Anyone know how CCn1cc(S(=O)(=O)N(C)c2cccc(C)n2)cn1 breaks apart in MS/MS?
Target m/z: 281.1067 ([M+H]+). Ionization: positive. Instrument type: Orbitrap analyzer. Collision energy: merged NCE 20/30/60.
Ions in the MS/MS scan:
92.0491;34 93.0569;561 94.0648;460 110.0597;47 121.0758;249 122.0838;999 159.0223;153 281.1071;678
